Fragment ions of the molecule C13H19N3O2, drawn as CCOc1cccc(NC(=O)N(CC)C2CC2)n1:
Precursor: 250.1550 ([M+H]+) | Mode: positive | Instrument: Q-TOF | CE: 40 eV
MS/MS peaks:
**30-100%** 137.0352 [C6H5N2O2+]
**5-30%** 119.0249 [C6H3N2O+]	94.0299 [C5H4NO+]	86.0975 [C5H12N+]
**0-5%** 165.0664 [C8H9N2O2+]	91.0301 [C5H3N2+]
Ion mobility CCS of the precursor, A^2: 157.9
